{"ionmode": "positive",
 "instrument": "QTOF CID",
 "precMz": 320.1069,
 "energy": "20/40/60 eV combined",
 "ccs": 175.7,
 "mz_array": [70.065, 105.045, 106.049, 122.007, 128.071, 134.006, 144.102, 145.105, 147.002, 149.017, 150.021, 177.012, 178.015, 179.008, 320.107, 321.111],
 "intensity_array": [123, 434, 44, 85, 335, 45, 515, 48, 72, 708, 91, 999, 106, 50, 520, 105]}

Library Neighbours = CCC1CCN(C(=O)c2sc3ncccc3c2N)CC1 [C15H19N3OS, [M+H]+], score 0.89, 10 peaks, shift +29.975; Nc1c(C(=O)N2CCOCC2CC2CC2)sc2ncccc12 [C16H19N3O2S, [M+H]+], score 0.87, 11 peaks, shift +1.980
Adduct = [M+H]+
Formula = C15H17N3O3S
Fragments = 177.012 C8H5N2OS+, 149.017 C7H5N2S+, 144.102 C7H14NO2+
Groups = ester, amide, methoxy, pyridine, pyrrolidine, thiophene
Smiles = COC(=O)CC1CCCN1C(=O)c1sc2ncccc2c1N
